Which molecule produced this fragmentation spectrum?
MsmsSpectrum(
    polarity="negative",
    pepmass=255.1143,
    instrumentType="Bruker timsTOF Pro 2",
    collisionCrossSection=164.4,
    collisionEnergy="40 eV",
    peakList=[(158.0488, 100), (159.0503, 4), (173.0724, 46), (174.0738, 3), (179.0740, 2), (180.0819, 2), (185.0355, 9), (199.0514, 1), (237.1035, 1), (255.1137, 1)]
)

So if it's [M-H]-, the molecule itself is 255.1143 + 1.0073 = 256.1216 Da.
Within 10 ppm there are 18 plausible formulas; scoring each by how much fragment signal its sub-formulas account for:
C15H16N2O2 +1.6 ppm, 96%
C7H20N4O4S +4.1 ppm, 96%
C10H17ClN6 +4.9 ppm, 93%
C8H13FN8O +7.6 ppm, 95%
C8H21FN4S2 +9.4 ppm, 59%
Fragment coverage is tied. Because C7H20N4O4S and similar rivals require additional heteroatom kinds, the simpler C15H16N2O2 is chosen (+1.6 ppm; RDBE 9).
Main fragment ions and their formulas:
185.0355 C10H5N2O2-, loss of C5H10
173.0724 C10H9N2O-, loss of C5H6O
158.0488 C9H6N2O-, loss of C6H9O
Here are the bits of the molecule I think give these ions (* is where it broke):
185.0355 *C(=O)Nc1cccc2c(=O)n(*)ccc12
173.0724 *Nc1cccc2c(=O)n(C)ccc12
158.0488 *Nc1cccc2c(=O)n(*)ccc12
The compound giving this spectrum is 2-methyl-N-(2-methyl-1-oxo-1,2-dihydroisoquinolin-5-yl)cyclopropane-1-carboxamide, C15H16N2O2, SMILES CC1CC1C(=O)Nc1cccc2c(=O)n(C)ccc12.
